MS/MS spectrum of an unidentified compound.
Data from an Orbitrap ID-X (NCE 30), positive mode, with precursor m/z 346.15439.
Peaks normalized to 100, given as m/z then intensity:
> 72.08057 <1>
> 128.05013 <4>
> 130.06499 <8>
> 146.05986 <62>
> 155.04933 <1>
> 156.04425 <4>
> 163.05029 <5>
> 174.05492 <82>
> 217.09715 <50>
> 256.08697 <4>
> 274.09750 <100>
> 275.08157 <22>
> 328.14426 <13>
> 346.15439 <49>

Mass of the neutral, [M+H]+ basis: 346.15439 - 1.0073 = 345.1471 Da
With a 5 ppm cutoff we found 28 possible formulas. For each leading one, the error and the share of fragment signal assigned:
C11H17F2N9O2 -0.6 ppm, 98%
C21H19N3O2 -1.8 ppm, 99%
C12H21FN7O2P -2.1 ppm, 99%
Fragment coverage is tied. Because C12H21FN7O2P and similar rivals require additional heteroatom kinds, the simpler C21H19N3O2 is chosen (-1.8 ppm; RDBE 14).
Formulas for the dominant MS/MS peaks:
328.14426 C21H18N3O+, loss of water (H2O)
275.08157 C17H11N2O2+, loss of C4H9N
274.09750 C17H12N3O+, loss of C4H8O
217.09715 C12H13N2O2+, loss of C9H7N
174.05492 C10H8NO2+, loss of C11H12N2
163.05029 C8H7N2O2+, loss of C13H13N
156.04425 C10H6NO+, loss of C11H14N2O
146.05986 C9H8NO+, loss of C12H12N2O
130.06499 C9H8N+, loss of C12H12N2O2
Correct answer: CCC1COC(c2ccccc2NC(=O)c2ccc3ccccc3n2)=N1 with formula C21H19N3O2
